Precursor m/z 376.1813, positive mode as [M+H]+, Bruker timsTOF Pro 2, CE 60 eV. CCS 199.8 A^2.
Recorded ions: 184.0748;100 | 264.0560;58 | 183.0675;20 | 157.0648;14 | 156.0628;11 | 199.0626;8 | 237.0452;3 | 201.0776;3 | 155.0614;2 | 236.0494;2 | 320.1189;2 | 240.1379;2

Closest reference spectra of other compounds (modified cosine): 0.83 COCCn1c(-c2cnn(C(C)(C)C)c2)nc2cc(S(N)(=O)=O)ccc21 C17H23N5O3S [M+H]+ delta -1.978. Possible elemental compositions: C18H31ClNO3P (+2.7 ppm), C18H25N5O2S (+3.0 ppm), C12H27F2N5O4S (-3.1 ppm), C17H27ClFN3O3 (+4.1 ppm); 71 CHNOPSFCl formulas within 10 ppm. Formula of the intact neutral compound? C18H25N5O2S. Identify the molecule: 1-butyl-2-(1-tert-butyl-1H-pyrazol-4-yl)-1H-1,3-benzodiazole-5-sulfonamide. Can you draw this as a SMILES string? c1(-c2cnn(C(C)(C)C)c2)nc2cc(S(N)(=O)=O)ccc2n1CCCC.
